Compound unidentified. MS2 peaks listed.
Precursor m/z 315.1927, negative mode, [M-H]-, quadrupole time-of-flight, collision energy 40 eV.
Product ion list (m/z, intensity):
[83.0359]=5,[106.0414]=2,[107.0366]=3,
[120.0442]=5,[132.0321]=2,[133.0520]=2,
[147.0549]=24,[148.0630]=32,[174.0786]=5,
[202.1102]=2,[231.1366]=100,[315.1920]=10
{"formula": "C16H24N6O", "smiles": "C1CN(C(=O)CC(C)C)CCC1Nc1cc(C)nc2ncnn12", "name": "3-methyl-1-[4-({5-methyl-[1,2,4]triazolo[1,5-a]pyrimidin-7-yl}amino)piperidin-1-yl]butan-1-one"}
